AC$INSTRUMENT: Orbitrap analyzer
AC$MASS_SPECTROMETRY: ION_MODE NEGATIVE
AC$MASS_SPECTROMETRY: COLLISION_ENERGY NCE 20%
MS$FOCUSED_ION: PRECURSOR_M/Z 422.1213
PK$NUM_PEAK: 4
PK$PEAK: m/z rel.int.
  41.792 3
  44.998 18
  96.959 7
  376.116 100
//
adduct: [M+HCOO]-
formula: C18H23N3O2S2
smiles: C1CN(C2(CNC(=O)c3ccc4ncsc4c3)CCSCC2)CCO1
